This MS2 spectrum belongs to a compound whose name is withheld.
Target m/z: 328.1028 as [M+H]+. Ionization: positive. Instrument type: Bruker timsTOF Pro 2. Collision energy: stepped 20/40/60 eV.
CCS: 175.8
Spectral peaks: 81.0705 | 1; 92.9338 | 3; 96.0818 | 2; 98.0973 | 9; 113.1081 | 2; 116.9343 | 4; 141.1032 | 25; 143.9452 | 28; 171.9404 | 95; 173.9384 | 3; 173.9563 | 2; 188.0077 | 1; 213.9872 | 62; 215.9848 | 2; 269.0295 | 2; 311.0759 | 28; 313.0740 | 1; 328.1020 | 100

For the [M+H]+ case the neutral comes to 328.1028 - 1.0073 = 327.0955 Da.
Allowing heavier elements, C14H22BrN3O fits at +2.7 ppm (RDBE 5).
Working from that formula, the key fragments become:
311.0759 C14H20BrN2O+, loss of ammonia (H3N)
213.9872 C8H9BrNO+, loss of C6H14N2
171.9404 C5H3BrNO+, loss of C9H20N2
143.9452 C4H3BrN+, loss of C10H20N2O
141.1032 C7H13N2O+, loss of C7H10BrN
Q: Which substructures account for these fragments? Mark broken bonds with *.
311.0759 *CC1CCCCN1C(=O)c1cc(Br)cn1C(C)C
213.9872 *C(=O)c1cc(Br)cn1C(C)C
171.9404 *C(=O)c1cc(Br)cn1*
143.9452 *c1cc(Br)cn1*
Structure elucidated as CC(C)n1cc(Br)cc1C(=O)N1CCCCC1CN; its formula is C14H22BrN3O.
